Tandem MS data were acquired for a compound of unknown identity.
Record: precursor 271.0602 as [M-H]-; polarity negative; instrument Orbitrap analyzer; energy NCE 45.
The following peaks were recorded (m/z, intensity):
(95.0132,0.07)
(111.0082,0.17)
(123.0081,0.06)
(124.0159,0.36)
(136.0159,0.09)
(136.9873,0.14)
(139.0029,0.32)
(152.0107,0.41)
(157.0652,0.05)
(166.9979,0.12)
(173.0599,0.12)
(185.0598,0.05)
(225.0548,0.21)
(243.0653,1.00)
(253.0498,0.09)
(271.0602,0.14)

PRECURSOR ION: C15H11O5-
FRAGMENTS: 243.0653 C14H11O4-, 225.0548 C14H9O3-, 166.9979 C7H3O5-, 152.0107 C7H4O4-, 139.0029 C6H3O4-, 136.9873 C6HO4-, 124.0159 C6H4O3-, 111.0082 C5H3O3-
FORMULA: C15H12O5
RDBE: 10
GROUPS: ketone, phenol, benzene ring
NAME: (2S)-dihydrobaicalein
SMILES: O=C1CC(c2ccccc2)Oc2cc(O)c(O)c(O)c21
